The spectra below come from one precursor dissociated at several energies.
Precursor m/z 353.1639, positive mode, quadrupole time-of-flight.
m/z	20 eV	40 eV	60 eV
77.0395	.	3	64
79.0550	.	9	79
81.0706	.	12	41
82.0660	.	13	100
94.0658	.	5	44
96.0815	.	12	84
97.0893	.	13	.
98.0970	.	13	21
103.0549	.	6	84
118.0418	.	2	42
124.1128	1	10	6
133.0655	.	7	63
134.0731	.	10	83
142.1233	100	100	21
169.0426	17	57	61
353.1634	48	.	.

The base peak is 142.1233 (C8H16NO+) when the collision energy is low and 82.0660 (C5H8N+) when it is high.
Adduct	[M+H]+
Fragments	169.0426 C9H10ClO+; 142.1233 C8H16NO+; 133.0655 C9H9O+; 124.1128 C8H14N+; 103.0549 C8H7+; 98.0970 C6H12N+; 97.0893 C6H11N+; 96.0815 C6H10N+
Formula	C18H25ClN2O3
Name	N-[2-(2-chloro-4-methoxyphenyl)ethyl]-2-cyclopropyl-2-methylmorpholine-4-carboxamide
Smiles	COc1ccc(CCNC(=O)N2CCOC(C)(C3CC3)C2)c(Cl)c1
